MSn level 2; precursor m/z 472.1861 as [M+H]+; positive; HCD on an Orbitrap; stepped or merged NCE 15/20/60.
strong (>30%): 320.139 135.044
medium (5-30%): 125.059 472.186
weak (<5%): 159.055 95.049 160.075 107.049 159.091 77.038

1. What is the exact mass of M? 471.1794
2. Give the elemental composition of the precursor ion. C27H26N3O5+
3. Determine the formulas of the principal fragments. 320.139 C19H18N3O2+; 135.044 C8H7O2+; 107.049 C7H7O+; 95.049 C6H7O+
4. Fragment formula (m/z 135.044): C8H7O2+
5. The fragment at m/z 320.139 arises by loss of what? C8H8O3
6. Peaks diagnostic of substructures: 135.044 = methylenedioxybenzyl or methoxybenzoyl, 77.038 = phenyl
7. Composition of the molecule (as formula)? C27H25N3O5
8. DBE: 17
9. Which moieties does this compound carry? amide, methoxy, benzene ring, pyrazole
10. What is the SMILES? COc1cccc(C(=O)N(C(=O)c2cccc(OC)c2)c2c(C)n(C)n(-c3ccccc3)c2=O)c1
